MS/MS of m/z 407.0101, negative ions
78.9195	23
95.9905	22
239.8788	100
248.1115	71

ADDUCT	[M-H]-
FORMULA	C14H21BrN2O3S2
PRECURSOR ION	C14H20BrN2O3S2-
FRAGMENTS	248.1115 C14H18NOS-, 239.8788 C4H3BrNO2S2-, 78.9195 Br-
DIAGNOSTIC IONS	78.9195 = bromide
SMILES	C1CCCCC(CNC(=O)c2cc(S(N)(=O)=O)c(Br)s2)CC1
INSTRUMENT	Bruker timsTOF Pro 2
COLLISION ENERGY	40 eV
CCS	196.1
